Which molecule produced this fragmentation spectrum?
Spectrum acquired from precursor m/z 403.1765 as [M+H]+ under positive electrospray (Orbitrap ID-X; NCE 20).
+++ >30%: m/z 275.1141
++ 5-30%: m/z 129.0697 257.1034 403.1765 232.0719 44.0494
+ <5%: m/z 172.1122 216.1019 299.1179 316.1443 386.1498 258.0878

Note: [M+H]+ assumed; M = 403.1765 - 1.0073 = 402.1692 Da.
Exam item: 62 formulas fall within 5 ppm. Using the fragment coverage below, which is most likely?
C23H22N4O3 +0.1 ppm, 100%
C10H21F3N10O4 -1.8 ppm, 96%
C20H23FN4O4 -2.8 ppm, 96%
Top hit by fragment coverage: C23H22N4O3 [+0.1 ppm, RDBE 15]
Consistent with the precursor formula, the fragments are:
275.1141 C13H15N4O3+, loss of C10H8
257.1034 C13H13N4O2+, loss of C10H10O
232.0719 C11H10N3O3+, loss of C12H13N
172.1122 C12H14N+, loss of C11H9N3O3
129.0697 C10H9+, loss of C13H14N4O3
44.0494 C2H6N+, loss of C21H17N3O3
Observed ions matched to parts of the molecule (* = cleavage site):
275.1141 *OCCN(*)C(=O)c1cc(C(N)=O)n(-c2ccccc2)n1
129.0697 *CC1(*)CCc2ccccc21
The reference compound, NC(=O)c1cc(C(=O)N2CCOC3(CCc4ccccc43)C2)nn1-c1ccccc1, has the formula C23H22N4O3.
